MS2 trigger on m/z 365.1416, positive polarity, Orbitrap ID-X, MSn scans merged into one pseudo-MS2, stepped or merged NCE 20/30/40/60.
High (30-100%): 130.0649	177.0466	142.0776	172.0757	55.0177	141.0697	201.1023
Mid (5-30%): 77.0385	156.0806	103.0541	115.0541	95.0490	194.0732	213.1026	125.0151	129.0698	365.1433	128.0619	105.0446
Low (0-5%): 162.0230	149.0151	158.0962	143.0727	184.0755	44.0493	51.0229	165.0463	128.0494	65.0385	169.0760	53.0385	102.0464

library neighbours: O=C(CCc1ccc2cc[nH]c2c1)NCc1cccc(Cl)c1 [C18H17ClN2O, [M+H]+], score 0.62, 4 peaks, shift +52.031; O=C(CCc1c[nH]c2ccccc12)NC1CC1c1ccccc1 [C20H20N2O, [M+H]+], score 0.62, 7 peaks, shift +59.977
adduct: [M+H-H2O]+
neutral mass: 382.1448
formula: C22H23ClN2O2
groups: amide; alcohol; benzene ring; indole; piperidine; aryl chloride
name: 1-[4-(4-chlorophenyl)-4-hydroxypiperidin-1-yl]-3-(1H-indol-3-yl)propan-1-one
smiles: O=C(CCc1c[nH]c2ccccc12)N1CCC(O)(c2ccc(Cl)cc2)CC1
